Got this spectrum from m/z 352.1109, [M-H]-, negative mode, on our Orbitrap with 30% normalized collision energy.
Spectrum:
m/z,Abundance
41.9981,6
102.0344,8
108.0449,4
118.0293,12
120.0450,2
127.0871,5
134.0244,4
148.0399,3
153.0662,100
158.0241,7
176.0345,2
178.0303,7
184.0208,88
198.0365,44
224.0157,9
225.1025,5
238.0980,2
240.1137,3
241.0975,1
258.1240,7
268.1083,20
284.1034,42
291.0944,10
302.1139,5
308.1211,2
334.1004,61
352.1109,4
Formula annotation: C16H17F2N3O4. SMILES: NC(=O)C1(NC(=O)CN2C(=O)C(F)(F)Oc3ccccc32)CCCC1.
